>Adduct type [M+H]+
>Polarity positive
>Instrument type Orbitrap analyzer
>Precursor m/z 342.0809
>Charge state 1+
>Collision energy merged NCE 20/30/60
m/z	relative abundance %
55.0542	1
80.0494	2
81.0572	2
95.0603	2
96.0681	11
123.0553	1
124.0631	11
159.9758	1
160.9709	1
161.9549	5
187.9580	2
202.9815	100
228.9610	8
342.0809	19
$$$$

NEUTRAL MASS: 341.0739
PRECURSOR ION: C14H21BrN3O2+
FRAGMENTS: 228.9610 C7H6BrN2O2+, 202.9815 C6H8BrN2O+, 124.0631 C6H8N2O+, 96.0681 C5H8N2+
FORMULA: C14H20BrN3O2
SMILES: CC(C)C1(CNC(=O)Nc2cc(=O)n(C)cc2Br)CC1
